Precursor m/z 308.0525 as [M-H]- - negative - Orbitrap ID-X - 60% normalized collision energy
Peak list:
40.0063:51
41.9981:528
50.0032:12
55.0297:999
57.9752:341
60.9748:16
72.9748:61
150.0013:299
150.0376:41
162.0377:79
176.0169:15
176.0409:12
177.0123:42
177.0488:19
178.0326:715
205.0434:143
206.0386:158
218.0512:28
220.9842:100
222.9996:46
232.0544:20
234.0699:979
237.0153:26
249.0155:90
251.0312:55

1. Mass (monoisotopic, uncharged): 309.0606
2. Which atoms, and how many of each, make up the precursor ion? C13H14N3O2S2-
3. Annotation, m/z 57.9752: CNS-
4. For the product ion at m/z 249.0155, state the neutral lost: C2H5NO
5. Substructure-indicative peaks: 41.9981 = cyanate
6. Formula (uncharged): C13H15N3O2S2
7. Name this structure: N-methyl-2-[(4-oxo-5,6,7,8-tetrahydro-3H-[1]benzothiolo[2,3-d]pyrimidin-2-yl)sulfanyl]acetamide
8. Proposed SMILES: [nH]1c(SCC(=O)NC)nc2sc3c(c2c1=O)CCCC3
